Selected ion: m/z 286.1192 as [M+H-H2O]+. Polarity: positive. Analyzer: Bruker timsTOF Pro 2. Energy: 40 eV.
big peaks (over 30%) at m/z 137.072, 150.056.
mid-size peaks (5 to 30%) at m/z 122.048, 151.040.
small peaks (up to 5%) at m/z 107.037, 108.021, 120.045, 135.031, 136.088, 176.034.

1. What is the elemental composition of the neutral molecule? C15H17N3O4
2. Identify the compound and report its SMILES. O=C(Nc1ccc(C(=O)O)c(OC)c1)c1cc(C(C)C)[nH]n1
